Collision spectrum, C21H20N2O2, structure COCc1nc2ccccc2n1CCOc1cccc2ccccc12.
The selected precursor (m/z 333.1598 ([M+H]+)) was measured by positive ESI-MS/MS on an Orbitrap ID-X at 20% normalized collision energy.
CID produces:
91.054 <3> 175.086 <6>
221.108 <5> 222.115 <13>
301.134 <66> 333.159 <100>
